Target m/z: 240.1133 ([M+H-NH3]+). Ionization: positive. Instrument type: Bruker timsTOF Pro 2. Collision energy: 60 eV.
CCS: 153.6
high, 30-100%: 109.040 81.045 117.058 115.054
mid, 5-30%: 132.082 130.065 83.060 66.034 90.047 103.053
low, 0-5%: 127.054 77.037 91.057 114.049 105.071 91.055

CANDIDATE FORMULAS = C6H18ClFN8 (-0.5 ppm), C14H16N4O (+0.6 ppm), C11H17FN4O2 (-3.8 ppm), C7H13FN10 (+6.7 ppm), C7H21N4O4P (+9.9 ppm); 14 CHNOPSFCl formulas within 10 ppm
FORMULA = C14H16N4O
FRAGMENTS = 132.082 C9H10N+, 130.065 C9H8N+, 117.058 C8H7N+, 115.054 C9H7+, 109.040 C5H5N2O+, 83.060 C4H7N2+, 81.045 C4H5N2+, 66.034 C4H4N+
SMILES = Cc1nc(C(=O)NC2Cc3ccccc3C2N)c[nH]1
